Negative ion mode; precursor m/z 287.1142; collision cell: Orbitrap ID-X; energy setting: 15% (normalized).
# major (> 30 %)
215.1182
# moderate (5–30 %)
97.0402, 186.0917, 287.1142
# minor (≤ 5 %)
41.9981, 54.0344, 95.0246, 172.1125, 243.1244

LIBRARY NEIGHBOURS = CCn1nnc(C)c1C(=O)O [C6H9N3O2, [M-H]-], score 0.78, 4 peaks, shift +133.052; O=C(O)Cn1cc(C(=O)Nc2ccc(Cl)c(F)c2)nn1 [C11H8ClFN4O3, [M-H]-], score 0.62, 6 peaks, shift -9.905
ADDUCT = [M-H]-
NEUTRAL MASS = 288.1222
CANDIDATE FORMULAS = C14H24O2S2 (-1.0 ppm), C9H16F4N4O2 (+1.9 ppm), C12H18F2N4S (-1.9 ppm), C14H16N4O3 (-2.7 ppm), C14H19ClF2N2 (+3.4 ppm); 15 CHNOPSFCl formulas within 5 ppm
FORMULA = C14H16N4O3
FRAGMENTS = 243.1244 C13H15N4O-; 95.0246 C4H3N2O-
GROUPS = carboxylic acid, amide, benzene ring
SMILES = Cc1cccc(C)c1CNC(=O)c1cn(CC(=O)O)nn1
